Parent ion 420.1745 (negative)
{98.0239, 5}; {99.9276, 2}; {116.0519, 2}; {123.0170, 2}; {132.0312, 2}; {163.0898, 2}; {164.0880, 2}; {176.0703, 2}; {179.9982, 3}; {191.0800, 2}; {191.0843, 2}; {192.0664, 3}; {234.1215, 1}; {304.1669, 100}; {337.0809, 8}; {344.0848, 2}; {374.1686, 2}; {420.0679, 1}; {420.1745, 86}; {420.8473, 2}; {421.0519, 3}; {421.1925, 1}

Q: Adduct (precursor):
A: [M+HCOO]-
Q: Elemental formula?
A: C17H24F3N3O3
Q: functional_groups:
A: amide; alcohol; piperidine; trifluoromethyl
Q: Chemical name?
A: 3-(3-cyclopentyl-1,2,4-oxadiazol-5-yl)-1-[4-(2,2,2-trifluoro-1-hydroxyethyl)piperidin-1-yl]propan-1-one
Q: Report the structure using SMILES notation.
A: O=C(CCc1nc(C2CCCC2)no1)N1CCC(C(O)C(F)(F)F)CC1
Q: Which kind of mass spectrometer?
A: Bruker timsTOF Pro 2
Q: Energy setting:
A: stepped 20/40/60 eV
Q: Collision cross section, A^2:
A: 198.1
